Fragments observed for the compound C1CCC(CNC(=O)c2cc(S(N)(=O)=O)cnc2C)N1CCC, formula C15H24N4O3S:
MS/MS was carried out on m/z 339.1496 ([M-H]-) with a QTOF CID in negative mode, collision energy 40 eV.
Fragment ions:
dominant [30-100%] at m/z 79.9812 [H2NO2S-], 107.0381, 171.0232 [C6H7N2O2S-].
intermediate [5-30%] at m/z 155.0044.
